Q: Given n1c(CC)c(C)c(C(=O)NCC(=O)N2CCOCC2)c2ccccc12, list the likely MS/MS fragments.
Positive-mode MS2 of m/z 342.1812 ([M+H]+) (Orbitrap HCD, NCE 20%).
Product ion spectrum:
picco 342.181 int. 100 C19H24N3O3+
picco 255.113 int. 18 C15H15N2O2+
picco 227.118 int. 28 C14H15N2O+
